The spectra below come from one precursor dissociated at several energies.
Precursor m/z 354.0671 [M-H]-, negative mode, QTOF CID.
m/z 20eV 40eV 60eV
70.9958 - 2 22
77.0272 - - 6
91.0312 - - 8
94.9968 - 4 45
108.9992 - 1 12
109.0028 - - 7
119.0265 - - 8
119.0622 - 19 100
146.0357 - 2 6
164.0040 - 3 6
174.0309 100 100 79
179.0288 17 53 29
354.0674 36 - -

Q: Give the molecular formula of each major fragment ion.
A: 179.0288 C8H7N2OS-, 174.0309 C8H4N3O2-
Q: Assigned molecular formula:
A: C16H13N5O3S
Q: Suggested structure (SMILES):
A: Cc1c(C(=O)Nc2ccc3[nH]c(=O)[nH]c3c2)sc2ncn(C)c(=O)c12
